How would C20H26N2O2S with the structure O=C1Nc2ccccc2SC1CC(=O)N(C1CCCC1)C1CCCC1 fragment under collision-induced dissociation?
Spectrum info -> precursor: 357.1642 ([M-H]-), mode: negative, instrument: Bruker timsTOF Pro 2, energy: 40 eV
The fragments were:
**0-5%** 169.0393
**5-30%** 357.1650 [C20H25N2O2S-] 188.0206 116.0521 [C8H6N-]
**30-100%** 160.0230 [C9H6NS-] 134.0066 [C7H4NS-] 124.0232 [C6H6NS-]
